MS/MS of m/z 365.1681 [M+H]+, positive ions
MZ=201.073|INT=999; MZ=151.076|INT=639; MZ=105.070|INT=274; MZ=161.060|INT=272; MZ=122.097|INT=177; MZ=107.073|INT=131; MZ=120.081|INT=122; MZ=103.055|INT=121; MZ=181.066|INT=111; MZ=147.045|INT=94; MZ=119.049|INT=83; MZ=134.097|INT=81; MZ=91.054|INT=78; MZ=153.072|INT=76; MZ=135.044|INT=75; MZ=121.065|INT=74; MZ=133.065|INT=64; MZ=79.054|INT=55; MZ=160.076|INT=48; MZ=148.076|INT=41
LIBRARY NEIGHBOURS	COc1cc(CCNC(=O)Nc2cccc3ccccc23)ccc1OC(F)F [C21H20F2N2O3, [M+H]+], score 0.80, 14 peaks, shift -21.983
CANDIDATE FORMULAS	C19H22F2N2O3 (+2.7 ppm), C16H27Cl2FN4 (+3.1 ppm), C15H29N2O4PS (+6.2 ppm); 76 CHNOPSFCl formulas within 10 ppm
FORMULA	C19H22F2N2O3
RDBE	9
GROUPS	methoxy, urea, benzene ring
SMILES	COc1cc(CCNC(=O)Nc2ccc(C)cc2C)ccc1OC(F)F
INSTRUMENT	Bruker timsTOF Pro 2
COLLISION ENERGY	40 eV
CCS	183.4
